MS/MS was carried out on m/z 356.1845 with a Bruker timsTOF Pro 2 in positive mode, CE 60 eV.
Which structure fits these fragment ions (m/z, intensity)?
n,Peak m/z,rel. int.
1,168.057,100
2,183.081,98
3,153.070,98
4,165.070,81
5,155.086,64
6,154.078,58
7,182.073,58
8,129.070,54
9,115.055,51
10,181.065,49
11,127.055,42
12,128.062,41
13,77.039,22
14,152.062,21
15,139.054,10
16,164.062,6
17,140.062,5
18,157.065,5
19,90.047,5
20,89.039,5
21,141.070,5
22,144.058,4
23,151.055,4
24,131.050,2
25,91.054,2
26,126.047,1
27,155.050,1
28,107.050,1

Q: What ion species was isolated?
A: [M+H]+
Q: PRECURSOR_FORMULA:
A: C21H26NO4+
Q: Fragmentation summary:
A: 183.081 C13H11O+; 168.057 C12H8O+; 165.070 C13H9+; 155.086 C12H11+; 153.070 C12H9+
Q: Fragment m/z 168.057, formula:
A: C12H8O+
Q: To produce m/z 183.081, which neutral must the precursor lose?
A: C8H15NO3
Q: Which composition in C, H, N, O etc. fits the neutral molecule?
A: C21H25NO4
Q: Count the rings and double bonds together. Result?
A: 10
Q: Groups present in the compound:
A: carboxylic acid; secondary amine; benzene ring
Q: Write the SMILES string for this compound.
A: O=C(O)C(CNCc1cccc(Oc2ccccc2)c1)C1CCOCC1
